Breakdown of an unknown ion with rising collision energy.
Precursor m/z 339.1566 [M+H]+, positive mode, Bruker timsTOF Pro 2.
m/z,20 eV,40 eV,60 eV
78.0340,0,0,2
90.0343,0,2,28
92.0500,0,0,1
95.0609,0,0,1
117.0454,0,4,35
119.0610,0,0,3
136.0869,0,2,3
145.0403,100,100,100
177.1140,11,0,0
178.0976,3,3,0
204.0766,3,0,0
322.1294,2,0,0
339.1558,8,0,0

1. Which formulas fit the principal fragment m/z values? 177.1140 C9H13N4+; 145.0403 C8H5N2O+; 117.0454 C7H5N2+; 90.0343 C6H4N+
2. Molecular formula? C17H18N6O2
3. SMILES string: Cn1nccc1C1NC(=O)CCC1NC(=O)c1cnn2ccccc12
4. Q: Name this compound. N-[(2R,3R)-2-(1-methyl-1H-pyrazol-5-yl)-6-oxopiperidin-3-yl]pyrazolo[1,5-a]pyridine-3-carboxamide
